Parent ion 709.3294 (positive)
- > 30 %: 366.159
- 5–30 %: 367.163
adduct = [2M+Na]+
formula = C19H22FN3O2
rdbe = 10
instrument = Bruker timsTOF Pro 2
collision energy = 40 eV
ccs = 261.6
